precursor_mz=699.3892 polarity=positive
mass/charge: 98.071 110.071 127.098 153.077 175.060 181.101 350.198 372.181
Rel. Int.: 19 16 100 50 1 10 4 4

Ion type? [2M+H]+. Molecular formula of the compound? C20H23N5O. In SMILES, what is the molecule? CCn1cnnc1CNC(=O)NCc1cccc(-c2cccc(C)c2)c1. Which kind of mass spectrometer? Bruker timsTOF Pro 2. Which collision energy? 60 eV. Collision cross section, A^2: 254.0.
